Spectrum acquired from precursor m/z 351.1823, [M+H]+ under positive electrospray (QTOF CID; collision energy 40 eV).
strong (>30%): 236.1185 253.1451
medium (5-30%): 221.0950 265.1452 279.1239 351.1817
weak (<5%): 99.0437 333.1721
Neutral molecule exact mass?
350.1743
Best-matching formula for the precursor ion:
C20H23N4O2+
Which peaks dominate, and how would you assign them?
279.1239 C16H15N4O+, 265.1452 C16H17N4+, 253.1451 C15H17N4+, 236.1185 C15H14N3+
m/z 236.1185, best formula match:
C15H14N3+
Seeing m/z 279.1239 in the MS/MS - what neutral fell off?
C4H8O
Molecular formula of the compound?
C20H22N4O2
functional_groups:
amide, benzene ring, pyrimidine
In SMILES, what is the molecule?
Cc1cccc(-n2c(C)c(C)c3c(NC(=O)C4CCOC4)ncnc32)c1
